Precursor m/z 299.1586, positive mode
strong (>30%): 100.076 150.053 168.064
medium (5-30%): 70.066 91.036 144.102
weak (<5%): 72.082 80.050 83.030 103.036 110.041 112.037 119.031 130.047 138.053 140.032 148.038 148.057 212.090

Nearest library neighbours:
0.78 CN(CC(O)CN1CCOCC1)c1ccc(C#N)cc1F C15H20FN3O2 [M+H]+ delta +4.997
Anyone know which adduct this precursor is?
[M+H]+
Give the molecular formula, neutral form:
C12H21F3N2O3
Fragment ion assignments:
168.064 C6H9F3NO+, 150.053 C6H7F3N+, 100.076 C5H10NO+
RDBE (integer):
2
Structure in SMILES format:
OC(CN1CCOCC1)CN1CCC(O)(C(F)(F)F)C1
Which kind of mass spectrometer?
Bruker timsTOF Pro 2
Energy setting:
60 eV
Collision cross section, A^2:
159.5
